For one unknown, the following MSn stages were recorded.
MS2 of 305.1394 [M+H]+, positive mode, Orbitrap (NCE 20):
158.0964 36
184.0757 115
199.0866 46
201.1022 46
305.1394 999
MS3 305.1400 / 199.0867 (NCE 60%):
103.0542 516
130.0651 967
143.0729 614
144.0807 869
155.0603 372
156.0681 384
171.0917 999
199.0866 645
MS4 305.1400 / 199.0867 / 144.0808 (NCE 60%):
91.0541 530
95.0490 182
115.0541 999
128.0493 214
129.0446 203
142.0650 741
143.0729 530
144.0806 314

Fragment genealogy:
C18H17N4O+, minus C6H6N2 gives C12H11N2O+, minus C2HNO gives C10H10N+
Question: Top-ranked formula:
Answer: C18H16N4O
Question: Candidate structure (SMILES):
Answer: Cc1ccc2nc(C)c(C(=O)NN=Cc3cccnc3)cc2c1
